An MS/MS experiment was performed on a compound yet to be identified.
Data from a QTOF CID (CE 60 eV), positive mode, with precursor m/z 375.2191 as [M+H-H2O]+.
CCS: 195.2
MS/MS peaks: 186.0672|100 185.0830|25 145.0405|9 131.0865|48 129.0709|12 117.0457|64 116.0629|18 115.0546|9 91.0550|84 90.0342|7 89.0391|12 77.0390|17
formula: C23H28N4O2
smiles: CC1CCN(c2cc(C(=O)NC3CCN(C(=O)c4ccccc4)CC3)ccn2)C1
